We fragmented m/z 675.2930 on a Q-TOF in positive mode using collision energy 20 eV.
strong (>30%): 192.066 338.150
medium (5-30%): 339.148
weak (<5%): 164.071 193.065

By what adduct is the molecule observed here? [2M+H]+. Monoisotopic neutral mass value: 337.1426. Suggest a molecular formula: C19H19N3O3. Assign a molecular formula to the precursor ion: C38H39N6O6+. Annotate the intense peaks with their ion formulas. 338.150 C19H20N3O3+; 192.066 C10H10NO3+; 164.071 C9H10NO2+. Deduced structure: c1(CN(C)C(=O)C2CCCN2C(=O)c2ccco2)ccc(C#N)cc1.
